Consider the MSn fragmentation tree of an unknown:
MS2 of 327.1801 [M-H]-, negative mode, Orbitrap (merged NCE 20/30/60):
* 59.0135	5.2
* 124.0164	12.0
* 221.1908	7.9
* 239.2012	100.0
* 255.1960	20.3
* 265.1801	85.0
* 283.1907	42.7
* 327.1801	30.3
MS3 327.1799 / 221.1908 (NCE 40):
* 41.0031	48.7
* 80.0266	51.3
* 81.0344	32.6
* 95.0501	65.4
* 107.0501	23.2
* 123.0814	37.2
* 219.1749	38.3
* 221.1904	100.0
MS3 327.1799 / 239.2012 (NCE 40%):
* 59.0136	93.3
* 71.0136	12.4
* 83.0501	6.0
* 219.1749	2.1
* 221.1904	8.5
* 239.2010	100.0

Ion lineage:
C17H27O6-, minus C2H2O5 gives C15H25O-
C17H27O6-, minus C2O4 gives C15H27O2-
- Top-ranked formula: C17H28O6
- Structure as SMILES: CCCCCCCCCCC(C(=O)O)C1(C(=O)O)CCC(=O)O1
- Proposed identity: Spiculisporic acid
